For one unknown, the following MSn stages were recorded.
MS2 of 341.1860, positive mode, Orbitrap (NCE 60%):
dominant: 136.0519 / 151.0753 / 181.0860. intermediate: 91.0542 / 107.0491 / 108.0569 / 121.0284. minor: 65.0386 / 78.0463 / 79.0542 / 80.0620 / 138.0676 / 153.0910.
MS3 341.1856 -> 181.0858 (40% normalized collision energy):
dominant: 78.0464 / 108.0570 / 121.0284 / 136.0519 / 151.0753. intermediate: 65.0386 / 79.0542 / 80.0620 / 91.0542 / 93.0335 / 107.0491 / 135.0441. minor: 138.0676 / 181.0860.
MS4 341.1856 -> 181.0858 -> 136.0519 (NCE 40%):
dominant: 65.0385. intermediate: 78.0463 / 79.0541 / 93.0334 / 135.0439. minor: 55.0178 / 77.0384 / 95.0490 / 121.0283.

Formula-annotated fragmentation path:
C20H25N2O3+ -(C10H12N2)-> C10H13O3+ -(C2H5O)-> C8H8O2+
- Adduct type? [M+H]+
- Predicted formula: C20H24N2O3
- 2D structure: COc1cc(OC)c(OC)cc1CNCCc1c[nH]c2ccccc12
- Name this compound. 2-(1H-indol-3-yl)-N-(2,4,5-trimethoxybenzyl)ethanamine
